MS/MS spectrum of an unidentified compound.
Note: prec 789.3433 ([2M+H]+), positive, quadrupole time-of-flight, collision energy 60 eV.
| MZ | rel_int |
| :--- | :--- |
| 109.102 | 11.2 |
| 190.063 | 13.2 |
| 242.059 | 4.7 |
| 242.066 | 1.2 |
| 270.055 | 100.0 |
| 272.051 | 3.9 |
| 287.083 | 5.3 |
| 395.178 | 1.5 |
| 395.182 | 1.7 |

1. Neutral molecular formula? C18H26N4O4S
2. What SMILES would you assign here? c1nc2c(c(=O)n1CC(=O)NCCC1=CCCCC1)CCN(S(C)(=O)=O)C2
